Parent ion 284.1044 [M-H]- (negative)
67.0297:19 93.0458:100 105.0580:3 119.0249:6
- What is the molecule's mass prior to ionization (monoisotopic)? 285.1113
- Candidate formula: C15H15N3O3
- Fragment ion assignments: 119.0249 C6H3N2O-; 105.0580 C7H7N-; 93.0458 C5H5N2-
- Which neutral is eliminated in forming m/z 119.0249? C9H11NO2
- Unsaturation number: 10
- Structural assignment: COC(=O)c1ccc(C)c(NC(=O)Cc2cncnc2)c1
- MS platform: Bruker timsTOF Pro 2
- Collision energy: 60 eV
- CCS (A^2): 170.0
